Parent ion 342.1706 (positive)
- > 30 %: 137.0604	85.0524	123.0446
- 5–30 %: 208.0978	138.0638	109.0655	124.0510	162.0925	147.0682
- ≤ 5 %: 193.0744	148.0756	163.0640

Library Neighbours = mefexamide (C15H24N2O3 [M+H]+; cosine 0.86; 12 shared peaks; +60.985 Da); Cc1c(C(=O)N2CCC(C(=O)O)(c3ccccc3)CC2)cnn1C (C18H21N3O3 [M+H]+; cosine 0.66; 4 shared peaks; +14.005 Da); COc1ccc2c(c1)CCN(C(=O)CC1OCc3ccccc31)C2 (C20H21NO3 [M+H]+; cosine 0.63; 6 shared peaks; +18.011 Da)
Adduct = [M+H]+
Formula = C20H23NO4
Precursor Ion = C20H24NO4+
Fragments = 137.0604 C8H9O2+; 123.0446 C7H7O2+; 85.0524 C4H7NO+
Smiles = COc1ccc(OCC(=O)NCCOc2ccc3c(c2)CCC3)cc1
Instrument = Bruker timsTOF Pro 2
Collision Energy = 40 eV
Ccs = 195.2
